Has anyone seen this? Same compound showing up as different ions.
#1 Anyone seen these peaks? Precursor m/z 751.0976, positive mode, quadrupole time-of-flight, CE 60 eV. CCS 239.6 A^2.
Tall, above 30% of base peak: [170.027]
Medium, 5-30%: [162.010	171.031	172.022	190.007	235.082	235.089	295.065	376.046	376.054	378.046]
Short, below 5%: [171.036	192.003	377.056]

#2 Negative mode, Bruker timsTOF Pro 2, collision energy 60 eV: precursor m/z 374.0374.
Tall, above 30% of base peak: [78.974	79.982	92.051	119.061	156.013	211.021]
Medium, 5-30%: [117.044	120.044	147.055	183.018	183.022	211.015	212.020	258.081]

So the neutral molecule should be 375.0452 from 751.0976 as [2M+H]+; 375.0447 from 374.0374 as [M-H]-.
Which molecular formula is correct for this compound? C17H14ClN3O3S. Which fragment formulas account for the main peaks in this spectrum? from the [M-H]- precursor, 156.013 C6H6NO2S-; 79.982 H2NO2S-; 78.974 HNO2S-. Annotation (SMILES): NS(=O)(=O)c1cccc(CNC(=O)c2cc(Cl)c3ccccc3n2)c1.
